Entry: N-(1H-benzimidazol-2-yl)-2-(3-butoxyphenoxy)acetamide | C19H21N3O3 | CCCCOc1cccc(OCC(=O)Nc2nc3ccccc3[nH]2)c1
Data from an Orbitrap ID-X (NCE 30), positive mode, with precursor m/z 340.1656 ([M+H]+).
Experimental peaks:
strong (>30%): 121.0281 [C7H5O2+] 134.0708 [C7H8N3+] 146.0709 [C8H8N3+] 161.0709 163.0752 [C10H11O2+] 340.1652 [C19H22N3O3+]
medium (5-30%): 133.0630 [C7H7N3+] 174.0658 [C9H8N3O+] 175.0738 [C9H9N3O+] 179.1063 [C11H15O2+]
weak (<5%): 123.0433 [C7H7O2+]
